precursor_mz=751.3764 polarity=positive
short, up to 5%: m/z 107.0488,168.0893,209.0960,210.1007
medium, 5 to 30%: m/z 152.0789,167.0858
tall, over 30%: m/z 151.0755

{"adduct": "[2M+H]+", "formula": "C24H25NO3", "fragments": "209.0960 C15H13O+; 167.0858 C13H11+; 151.0755 C9H11O2+", "smiles": "COc1ccc(CNC(=O)CC(c2ccccc2)c2ccccc2)cc1OC", "instrument": "Bruker timsTOF Pro 2", "collision_energy": "60 eV", "ccs": "279.6"}
